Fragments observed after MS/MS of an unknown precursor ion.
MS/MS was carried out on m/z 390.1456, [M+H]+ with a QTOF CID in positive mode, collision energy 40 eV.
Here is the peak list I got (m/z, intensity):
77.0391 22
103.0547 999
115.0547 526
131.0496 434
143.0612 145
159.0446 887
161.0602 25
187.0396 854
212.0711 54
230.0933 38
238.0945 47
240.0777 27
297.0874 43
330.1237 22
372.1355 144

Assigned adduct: [M+H]+. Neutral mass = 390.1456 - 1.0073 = 389.1383 Da.
For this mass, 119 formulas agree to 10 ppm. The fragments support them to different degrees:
C15H19N9O2S +0.2 ppm, 97%
C19H20FN3O5 -1.0 ppm, 99%
C13H21FN7O4P +1.7 ppm, 98%
C22H19N3O4 +2.0 ppm, 99%
C12H17F2N9O4 +3.0 ppm, 100%
Candidate C22H19N3O4 preferred (+2.0 ppm, RDBE 15); candidates such as C12H17F2N9O4 achieve the same coverage only with more heteroatom kinds.
Subformula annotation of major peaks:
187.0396 C11H7O3+, loss of C11H13N3O
159.0446 C10H7O2+, loss of C12H13N3O2
131.0496 C9H7O+, loss of C13H13N3O3
115.0547 C9H7+, loss of C13H13N3O4
103.0547 C8H7+, loss of C14H13N3O4
The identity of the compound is c1c(C(=O)Nc2c(C)n(C)n(-c3ccccc3)c2=O)oc2cc(C)ccc2c1=O, formula C22H19N3O4.
